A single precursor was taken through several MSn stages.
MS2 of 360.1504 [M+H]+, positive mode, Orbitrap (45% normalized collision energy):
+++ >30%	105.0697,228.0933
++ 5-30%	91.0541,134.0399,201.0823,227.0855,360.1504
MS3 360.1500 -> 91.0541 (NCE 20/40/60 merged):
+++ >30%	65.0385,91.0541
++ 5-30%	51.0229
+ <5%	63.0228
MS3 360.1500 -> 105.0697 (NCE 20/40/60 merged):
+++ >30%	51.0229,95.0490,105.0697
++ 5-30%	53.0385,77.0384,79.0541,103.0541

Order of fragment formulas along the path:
C22H19FN3O+ -(C15H12FN3O)-> C7H7+
C22H19FN3O+ -(C14H10FN3O)-> C8H9+
FORMULA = C22H18FN3O
SMILES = O=C(CCc1ccccc1)Nc1c(-c2ccc(F)cc2)nc2ccccn12
